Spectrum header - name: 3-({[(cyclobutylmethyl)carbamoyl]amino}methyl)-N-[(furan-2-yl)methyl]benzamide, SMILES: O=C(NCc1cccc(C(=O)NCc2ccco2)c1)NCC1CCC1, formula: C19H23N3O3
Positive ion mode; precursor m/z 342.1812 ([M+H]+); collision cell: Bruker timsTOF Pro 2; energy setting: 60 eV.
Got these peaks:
mzs = np.array([69.071, 77.039, 79.054, 81.034, 89.039, 91.055, 98.098, 106.066, 119.051, 125.071, 128.063, 132.046, 134.061, 141.070, 144.083, 160.039])
intensities = np.array([7, 11, 9, 100, 37, 4, 4, 20, 3, 8, 7, 7, 13, 6, 2, 18])
annotation = ["C5H9+", "C6H5+", "C6H7+", "C5H5O+", "C7H5+", "C7H7+", "", "C7H8N+", "C8H7O+", "C6H9N2O+", "", "C8H6NO+", "C8H8NO+", "", "", "C9H6NO2+"]
Collision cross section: 188.8
